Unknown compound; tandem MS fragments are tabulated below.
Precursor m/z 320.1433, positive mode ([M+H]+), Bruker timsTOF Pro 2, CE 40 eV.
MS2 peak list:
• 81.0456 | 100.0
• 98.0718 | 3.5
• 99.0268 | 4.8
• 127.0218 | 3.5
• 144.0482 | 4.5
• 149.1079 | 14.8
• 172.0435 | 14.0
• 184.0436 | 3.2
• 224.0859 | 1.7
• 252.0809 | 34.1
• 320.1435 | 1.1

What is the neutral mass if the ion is [M+H]+? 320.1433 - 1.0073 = 319.1360 Da.
Mass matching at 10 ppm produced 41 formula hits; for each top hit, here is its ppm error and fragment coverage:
C9H21N9S2 -0.3 ppm, 100%
C16H21N3O2S +1.8 ppm, 100%
C11H22ClN7S +4.5 ppm, 100%
C13H19F2N3O4 +5.2 ppm, 100%
Explained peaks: C16H21N3O2S ties C9H21N9S2. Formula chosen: C16H21N3O2S (+1.8 ppm, RDBE 8).
Subformula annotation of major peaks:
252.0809 C11H14N3O2S+, loss of C5H8
184.0436 C8H10NO2S+, loss of C8H12N2
172.0435 C7H10NO2S+, loss of C9H12N2
149.1079 C9H13N2+, loss of C7H9NO2S
144.0482 C6H10NOS+, loss of C10H12N2O
127.0218 C6H7OS+, loss of C10H15N3O
99.0268 C5H7S+, loss of C11H15N3O2
81.0456 C4H5N2+, loss of C12H17NO2S
The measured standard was 7-[(1-cyclopentyl-1H-pyrazol-3-yl)methyl]-2-thia-7-azaspiro[4.4]nonane-6,8-dione (C16H21N3O2S), SMILES O=C1CC2(CCSC2)C(=O)N1Cc1ccn(C2CCCC2)n1.
